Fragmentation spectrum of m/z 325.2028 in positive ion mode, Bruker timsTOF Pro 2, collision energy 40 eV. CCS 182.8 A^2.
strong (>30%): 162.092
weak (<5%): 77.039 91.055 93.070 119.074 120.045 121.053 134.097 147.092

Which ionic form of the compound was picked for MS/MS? [M+H]+. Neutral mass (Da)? 324.1950. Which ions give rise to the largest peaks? 162.092 C10H12NO+; 134.097 C9H12N+; 120.045 C7H6NO+. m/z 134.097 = C9H12N+. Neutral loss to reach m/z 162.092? C9H13N3. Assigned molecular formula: C19H24N4O. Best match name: 1-cyclopropyl-N-[cyclopropyl(4-methylpyrimidin-2-yl)methyl]-2,5-dimethyl-1H-pyrrole-3-carboxamide. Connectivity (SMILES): Cc1ccnc(C(NC(=O)c2cc(C)n(C3CC3)c2C)C2CC2)n1.
